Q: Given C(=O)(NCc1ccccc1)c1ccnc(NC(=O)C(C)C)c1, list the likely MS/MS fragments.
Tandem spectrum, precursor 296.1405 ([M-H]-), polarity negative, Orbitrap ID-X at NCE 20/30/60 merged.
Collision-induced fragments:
Dominant | 93.0453; 163.0872; 296.1405
Intermediate | 86.0605; 226.0983
Minor | 66.0343; 104.0504
